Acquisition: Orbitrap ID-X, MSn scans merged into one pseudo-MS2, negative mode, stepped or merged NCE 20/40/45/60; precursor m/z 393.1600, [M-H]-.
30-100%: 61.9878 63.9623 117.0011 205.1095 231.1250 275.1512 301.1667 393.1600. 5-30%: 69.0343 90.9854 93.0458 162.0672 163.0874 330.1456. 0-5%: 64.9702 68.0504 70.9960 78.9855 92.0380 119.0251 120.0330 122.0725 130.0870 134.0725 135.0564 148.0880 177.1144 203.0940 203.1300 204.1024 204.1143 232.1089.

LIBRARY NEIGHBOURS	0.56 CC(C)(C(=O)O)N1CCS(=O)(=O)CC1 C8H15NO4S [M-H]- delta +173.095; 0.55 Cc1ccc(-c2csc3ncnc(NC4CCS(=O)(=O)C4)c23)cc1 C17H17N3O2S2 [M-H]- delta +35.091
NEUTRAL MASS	394.1675
FORMULA	C18H26N4O4S
FRAGMENTS	301.1667 C16H21N4O2-; 275.1512 C14H19N4O2-; 205.1095 C10H13N4O-
SMILES	CC(C)C(=O)Nc1cc(C(=O)N2CCN(C3CCS(=O)(=O)C3)CC2)ccn1
